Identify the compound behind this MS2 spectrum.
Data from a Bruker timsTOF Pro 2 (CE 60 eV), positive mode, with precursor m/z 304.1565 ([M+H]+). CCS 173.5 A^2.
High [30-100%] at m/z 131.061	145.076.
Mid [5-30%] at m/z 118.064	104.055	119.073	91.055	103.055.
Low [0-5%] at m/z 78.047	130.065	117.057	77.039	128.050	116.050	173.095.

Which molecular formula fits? C18H17N5. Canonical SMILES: Cc1cc(CNc2cccc(C#N)c2C)ccc1-n1cncn1.
